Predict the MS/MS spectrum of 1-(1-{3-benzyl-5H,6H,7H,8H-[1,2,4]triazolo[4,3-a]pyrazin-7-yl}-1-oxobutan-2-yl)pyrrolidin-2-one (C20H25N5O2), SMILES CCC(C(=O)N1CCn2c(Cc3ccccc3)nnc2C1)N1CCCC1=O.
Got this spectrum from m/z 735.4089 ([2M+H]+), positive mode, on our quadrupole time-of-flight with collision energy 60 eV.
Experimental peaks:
126.092 100 C7H12NO+
154.088 13
215.130 56 C12H15N4+
283.156 2 C16H19N4O+
368.209 95 C20H26N5O2+
Collision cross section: 266.7
